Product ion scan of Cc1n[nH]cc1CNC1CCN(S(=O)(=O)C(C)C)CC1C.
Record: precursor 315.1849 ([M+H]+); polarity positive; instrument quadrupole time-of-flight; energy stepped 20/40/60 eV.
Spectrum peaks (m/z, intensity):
peak_mz	height
95.0607	1.000
221.1326	0.817
98.0967	0.279
204.1059	0.126
162.0589	0.125
68.0502	0.029
CCS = 171.8
